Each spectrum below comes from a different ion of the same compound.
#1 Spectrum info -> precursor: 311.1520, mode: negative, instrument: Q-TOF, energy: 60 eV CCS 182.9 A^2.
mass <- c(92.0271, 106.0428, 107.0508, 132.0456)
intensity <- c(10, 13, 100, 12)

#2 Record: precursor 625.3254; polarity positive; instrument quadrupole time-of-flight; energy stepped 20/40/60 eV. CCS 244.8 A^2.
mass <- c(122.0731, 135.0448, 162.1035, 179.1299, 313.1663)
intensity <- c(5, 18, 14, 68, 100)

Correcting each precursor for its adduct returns 312.1593 from 311.1520 as [M-H]-; 312.1591 from 625.3254 as [2M+H]+.
Formula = C17H20N4O2
Fragments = from the [M-H]- precursor, 132.0456 C8H6NO-; 107.0508 C7H7O-; 106.0428 C5H4N3-
Smiles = Cc1cc(O)ccc1C(=O)NCc1nnc(C2CC2)n1C1CC1
